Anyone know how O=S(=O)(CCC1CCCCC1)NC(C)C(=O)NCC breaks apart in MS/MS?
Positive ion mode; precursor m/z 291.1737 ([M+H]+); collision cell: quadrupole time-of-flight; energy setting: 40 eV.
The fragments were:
117.1026 (4), 111.1176 (9), 109.1025 (3), 92.0171 (3), 90.0015 (3), 83.0860 (28), 74.0603 (3), 74.0060 (5), 72.0809 (8), 69.0702 (100), 67.0544 (3)
CCS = 175.3
